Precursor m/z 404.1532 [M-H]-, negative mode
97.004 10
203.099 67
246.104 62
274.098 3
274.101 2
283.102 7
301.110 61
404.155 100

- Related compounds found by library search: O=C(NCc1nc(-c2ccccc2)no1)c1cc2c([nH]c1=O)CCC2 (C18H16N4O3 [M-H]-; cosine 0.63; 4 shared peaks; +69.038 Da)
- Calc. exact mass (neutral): 405.1601
- Candidate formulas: C22H20FN5O2 (+0.9 ppm), C15H25FN5O5P (+6.8 ppm), C24H23NO5 (+7.0 ppm), C16H24F5NO5 (+7.4 ppm), C15H27ClF3N3O4 (-9.2 ppm); 119 CHNOPSFCl formulas within 10 ppm
- Anyone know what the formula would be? C22H20FN5O2
- Note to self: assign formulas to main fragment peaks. 246.104 C13H13FN3O-; 203.099 C12H12FN2-
- What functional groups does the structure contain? amide, benzene ring, pyrazole, aryl fluoride
- Report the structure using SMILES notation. CC(C)c1c(C(=O)NCc2nc(-c3ccccc3)no2)cnn1-c1ccc(F)cc1
- Identify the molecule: 1-(4-fluorophenyl)-N-[(3-phenyl-1,2,4-oxadiazol-5-yl)methyl]-5-(propan-2-yl)-1H-pyrazole-4-carboxamide
- Instrument: Bruker timsTOF Pro 2
- Energy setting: 20 eV
- Collision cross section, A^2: 208.9
